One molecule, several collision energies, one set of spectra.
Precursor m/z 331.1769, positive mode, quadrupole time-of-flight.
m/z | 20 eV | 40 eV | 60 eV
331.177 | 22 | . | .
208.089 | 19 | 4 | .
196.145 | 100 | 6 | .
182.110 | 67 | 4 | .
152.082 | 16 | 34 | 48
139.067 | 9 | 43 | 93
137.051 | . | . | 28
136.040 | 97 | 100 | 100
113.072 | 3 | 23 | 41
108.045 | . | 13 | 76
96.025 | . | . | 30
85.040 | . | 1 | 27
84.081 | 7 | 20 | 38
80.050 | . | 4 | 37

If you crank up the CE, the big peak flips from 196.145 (C10H18N3O+) to 136.040 (C7H6NO2+).
adduct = [M+H]+
fragments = 196.145 C10H18N3O+, 152.082 C7H10N3O+, 136.040 C7H6NO2+, 113.072 C5H9N2O+, 108.045 C6H6NO+, 85.040 C3H5N2O+, 84.081 C5H10N+, 80.050 C5H6N+
formula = C17H22N4O3
smiles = CCn1cc(OC2CCCC2NC(=O)c2ccc(O)nc2C)cn1
